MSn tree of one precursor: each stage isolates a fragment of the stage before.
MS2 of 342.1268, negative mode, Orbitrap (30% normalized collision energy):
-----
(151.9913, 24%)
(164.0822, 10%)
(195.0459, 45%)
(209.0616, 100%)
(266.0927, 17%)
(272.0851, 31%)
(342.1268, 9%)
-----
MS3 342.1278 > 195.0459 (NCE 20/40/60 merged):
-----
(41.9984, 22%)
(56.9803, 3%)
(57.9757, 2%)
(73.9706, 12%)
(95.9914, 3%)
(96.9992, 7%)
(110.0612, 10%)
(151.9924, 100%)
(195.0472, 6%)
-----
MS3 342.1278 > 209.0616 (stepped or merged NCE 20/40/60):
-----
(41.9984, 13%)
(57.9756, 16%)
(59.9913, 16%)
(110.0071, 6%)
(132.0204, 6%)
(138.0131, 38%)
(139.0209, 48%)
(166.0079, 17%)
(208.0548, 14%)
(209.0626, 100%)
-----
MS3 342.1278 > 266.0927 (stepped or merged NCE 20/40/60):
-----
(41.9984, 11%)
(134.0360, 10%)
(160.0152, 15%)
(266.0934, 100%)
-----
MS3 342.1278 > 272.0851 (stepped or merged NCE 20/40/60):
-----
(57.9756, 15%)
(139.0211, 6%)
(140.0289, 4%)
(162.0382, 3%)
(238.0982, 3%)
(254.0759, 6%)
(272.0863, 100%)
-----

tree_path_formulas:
C18H20N3O2S- -(C4H6O)-> C14H14N3OS-
adduct	[M-H]-
formula	C18H21N3O2S
smiles	Cc1ccc(C(=O)CSc2ccc(NC(=O)C(C)C)nn2)c(C)c1
